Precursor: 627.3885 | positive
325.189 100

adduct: [2M+Na]+
neutral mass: 302.1994
formula: C18H26N2O2
fragments: 325.189 C18H26N2NaO2+
instrument: Bruker timsTOF Pro 2
collision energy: 20 eV
ccs: 249.6
